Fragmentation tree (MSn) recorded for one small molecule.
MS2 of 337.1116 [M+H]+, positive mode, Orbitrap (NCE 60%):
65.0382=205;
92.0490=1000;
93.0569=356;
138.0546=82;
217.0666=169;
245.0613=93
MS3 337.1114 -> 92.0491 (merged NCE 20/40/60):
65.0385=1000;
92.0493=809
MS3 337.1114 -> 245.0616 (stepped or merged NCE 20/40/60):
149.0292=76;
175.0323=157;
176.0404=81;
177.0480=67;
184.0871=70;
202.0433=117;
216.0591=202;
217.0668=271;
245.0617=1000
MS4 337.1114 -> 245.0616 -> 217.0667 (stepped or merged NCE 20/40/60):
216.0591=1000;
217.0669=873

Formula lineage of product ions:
C18H17N4OS+ -(C12H11N3OS)-> C6H6N+
C18H17N4OS+ -(C6H6N)-> C12H11N3OS+ -(CO)-> C11H11N3S+
Question: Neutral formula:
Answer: C18H16N4OS
Question: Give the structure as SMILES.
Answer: Cc1cc(C)c2c(n1)sc1c(=O)n(Cc3cccnc3)c(C)nc12
